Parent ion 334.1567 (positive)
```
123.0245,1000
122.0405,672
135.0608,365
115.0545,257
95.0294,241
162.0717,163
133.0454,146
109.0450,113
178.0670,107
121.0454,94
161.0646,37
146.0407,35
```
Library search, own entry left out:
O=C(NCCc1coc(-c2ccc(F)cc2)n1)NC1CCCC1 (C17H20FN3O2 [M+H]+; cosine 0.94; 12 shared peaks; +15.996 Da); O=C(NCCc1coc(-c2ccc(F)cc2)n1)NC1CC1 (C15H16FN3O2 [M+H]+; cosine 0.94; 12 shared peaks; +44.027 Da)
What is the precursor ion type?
[M+H]+
Formulas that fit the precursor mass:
C18H24NO3P (+0.1 ppm), C17H20FN3O3 (+1.7 ppm), C14H24ClF4NO (+3.5 ppm), C12H26F3N3S2 (-7.8 ppm); 48 CHNOPSFCl formulas within 10 ppm
Formula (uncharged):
C17H20FN3O3
Formula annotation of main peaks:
178.0670 C10H9FNO+; 162.0717 C10H9FN+; 161.0646 C10H8FN+; 146.0407 C9H5FN+; 109.0450 C7H6F+; 95.0294 C6H4F+
Which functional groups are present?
urea; benzene ring; aryl fluoride
Assigned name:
3-{2-[2-(4-fluorophenyl)-1,3-oxazol-4-yl]ethyl}-1-[(oxolan-3-yl)methyl]urea
Structural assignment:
O=C(NCCc1coc(-c2ccc(F)cc2)n1)NCC1CCOC1
Which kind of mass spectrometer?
Bruker timsTOF Pro 2
Which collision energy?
60 eV
CCS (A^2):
178.7
